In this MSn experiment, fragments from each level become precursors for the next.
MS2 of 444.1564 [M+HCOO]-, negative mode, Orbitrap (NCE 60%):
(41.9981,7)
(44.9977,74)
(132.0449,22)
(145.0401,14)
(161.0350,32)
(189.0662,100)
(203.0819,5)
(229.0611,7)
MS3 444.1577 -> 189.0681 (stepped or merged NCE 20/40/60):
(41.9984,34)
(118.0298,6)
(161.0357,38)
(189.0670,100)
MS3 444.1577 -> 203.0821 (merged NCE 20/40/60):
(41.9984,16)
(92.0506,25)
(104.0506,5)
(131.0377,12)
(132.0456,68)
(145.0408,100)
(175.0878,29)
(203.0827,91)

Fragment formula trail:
C22H23FN3O6- -(C11H12FNO4)-> C11H11N2O2-
formula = C21H22FN3O4
smiles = CCn1c(=O)c2ccccc2n(CC(=O)NC(C)c2cc(F)ccc2OC)c1=O
